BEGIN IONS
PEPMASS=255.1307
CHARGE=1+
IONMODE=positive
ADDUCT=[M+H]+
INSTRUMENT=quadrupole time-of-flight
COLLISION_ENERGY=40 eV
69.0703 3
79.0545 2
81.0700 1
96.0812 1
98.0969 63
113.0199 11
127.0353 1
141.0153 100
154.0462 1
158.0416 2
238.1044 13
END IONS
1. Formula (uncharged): C13H16F2N2O
2. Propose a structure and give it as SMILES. CC1CCNCC1NC(=O)c1cc(F)ccc1F
